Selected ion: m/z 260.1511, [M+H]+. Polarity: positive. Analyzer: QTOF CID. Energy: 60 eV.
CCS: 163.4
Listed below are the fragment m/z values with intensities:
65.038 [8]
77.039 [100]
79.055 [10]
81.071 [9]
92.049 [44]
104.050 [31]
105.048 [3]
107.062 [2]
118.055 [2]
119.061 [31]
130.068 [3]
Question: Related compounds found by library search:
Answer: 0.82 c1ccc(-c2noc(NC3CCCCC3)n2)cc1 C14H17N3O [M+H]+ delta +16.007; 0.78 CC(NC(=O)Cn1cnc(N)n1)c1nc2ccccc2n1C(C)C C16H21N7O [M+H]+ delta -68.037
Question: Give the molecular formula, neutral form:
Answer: C13H17N5O
Question: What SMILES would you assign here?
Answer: OC1CCC(Nc2nnnn2-c2ccccc2)CC1
Question: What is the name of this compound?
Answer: 4-[(1-phenyl-1H-1,2,3,4-tetrazol-5-yl)amino]cyclohexan-1-ol
